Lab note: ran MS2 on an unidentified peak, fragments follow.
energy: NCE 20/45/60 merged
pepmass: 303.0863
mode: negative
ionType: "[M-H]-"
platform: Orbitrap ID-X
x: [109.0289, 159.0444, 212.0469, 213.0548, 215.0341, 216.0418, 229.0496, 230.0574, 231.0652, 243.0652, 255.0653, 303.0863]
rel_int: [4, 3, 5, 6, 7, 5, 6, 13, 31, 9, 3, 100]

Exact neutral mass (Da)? 304.0947. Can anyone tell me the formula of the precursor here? C16H15O6-. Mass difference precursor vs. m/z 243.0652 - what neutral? C2H4O2. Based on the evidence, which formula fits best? C16H16O6. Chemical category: Ethers. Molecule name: (R)-7-(Hydroxymethyl)-7,8-dihydro-6H-dibenzo[b,d]oxocine-3,7,10,11-tetraol. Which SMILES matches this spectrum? c1c(O)c(O)cc2c1-c1ccc(O)cc1OCC(O)(CO)C2. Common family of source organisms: Fabaceae.
